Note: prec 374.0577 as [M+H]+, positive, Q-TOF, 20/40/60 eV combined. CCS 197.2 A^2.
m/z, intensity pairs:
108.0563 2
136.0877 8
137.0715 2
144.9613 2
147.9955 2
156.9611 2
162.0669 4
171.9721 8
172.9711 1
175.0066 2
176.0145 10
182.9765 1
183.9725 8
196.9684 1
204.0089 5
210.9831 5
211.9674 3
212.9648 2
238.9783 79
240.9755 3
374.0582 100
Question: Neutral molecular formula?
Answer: C17H13Cl2N5O
Question: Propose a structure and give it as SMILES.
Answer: O=C(Nc1cnc(C2CC2)nc1)c1cnn(-c2ccc(Cl)cc2Cl)c1
